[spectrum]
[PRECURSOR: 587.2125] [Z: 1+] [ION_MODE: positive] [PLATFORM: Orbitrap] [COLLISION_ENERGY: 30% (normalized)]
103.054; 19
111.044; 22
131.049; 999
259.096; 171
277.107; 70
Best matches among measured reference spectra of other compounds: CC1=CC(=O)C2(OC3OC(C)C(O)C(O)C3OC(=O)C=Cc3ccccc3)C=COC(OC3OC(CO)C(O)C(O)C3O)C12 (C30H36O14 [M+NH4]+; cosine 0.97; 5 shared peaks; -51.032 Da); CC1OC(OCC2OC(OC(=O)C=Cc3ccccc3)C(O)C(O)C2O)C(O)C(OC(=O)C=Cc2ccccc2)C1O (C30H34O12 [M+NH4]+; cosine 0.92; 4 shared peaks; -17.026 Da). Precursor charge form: [M+H]+. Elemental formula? C30H34O12. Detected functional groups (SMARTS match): ester; alcohol; glycoside; benzene ring. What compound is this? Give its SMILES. O(CC1OC(OC(=O)C=Cc2ccccc2)C(O)C(O)C1O)C1OC(C)C(O)C(O)C1OC(=O)C=Cc1ccccc1.
